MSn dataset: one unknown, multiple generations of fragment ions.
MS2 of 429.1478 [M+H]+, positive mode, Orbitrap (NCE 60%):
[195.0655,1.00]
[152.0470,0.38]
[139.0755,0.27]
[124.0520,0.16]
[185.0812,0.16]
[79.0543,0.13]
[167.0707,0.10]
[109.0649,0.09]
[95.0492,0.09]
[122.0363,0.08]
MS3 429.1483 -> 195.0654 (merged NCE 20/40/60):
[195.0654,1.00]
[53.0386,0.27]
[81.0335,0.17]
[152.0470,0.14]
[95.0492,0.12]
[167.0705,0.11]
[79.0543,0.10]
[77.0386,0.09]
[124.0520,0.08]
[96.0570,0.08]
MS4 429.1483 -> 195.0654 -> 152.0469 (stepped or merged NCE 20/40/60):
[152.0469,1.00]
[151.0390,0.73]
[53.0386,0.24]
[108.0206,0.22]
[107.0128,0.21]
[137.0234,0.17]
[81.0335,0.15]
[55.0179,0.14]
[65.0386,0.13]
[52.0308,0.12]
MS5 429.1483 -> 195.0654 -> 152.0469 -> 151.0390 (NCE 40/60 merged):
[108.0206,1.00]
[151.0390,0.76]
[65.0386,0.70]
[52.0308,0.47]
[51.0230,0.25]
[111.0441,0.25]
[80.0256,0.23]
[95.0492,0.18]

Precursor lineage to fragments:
C22H25N2O5S+ -(C12H14N2OS)-> C10H11O4+ -(C2H3O)-> C8H8O3+ -(H)-> C8H7O3+
Deduce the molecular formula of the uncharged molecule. C22H24N2O5S. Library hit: Eact. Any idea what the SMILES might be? COCCN(C(=O)c1cc(OC)c(OC)c(OC)c1)c1nc(-c2ccccc2)cs1.
